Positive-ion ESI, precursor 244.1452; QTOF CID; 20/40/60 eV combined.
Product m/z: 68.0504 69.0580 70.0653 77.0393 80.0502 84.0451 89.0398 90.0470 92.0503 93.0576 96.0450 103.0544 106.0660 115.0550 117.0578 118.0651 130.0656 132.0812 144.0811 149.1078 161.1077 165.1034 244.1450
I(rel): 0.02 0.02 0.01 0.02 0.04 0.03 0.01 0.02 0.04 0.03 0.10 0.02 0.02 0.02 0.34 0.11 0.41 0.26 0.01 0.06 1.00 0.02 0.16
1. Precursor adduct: [M+H]+
2. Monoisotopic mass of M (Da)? 243.1372
3. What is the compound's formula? C14H17N3O
4. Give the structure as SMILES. N1(Cc2ncc(C)o2)CCCC1c1cccnc1
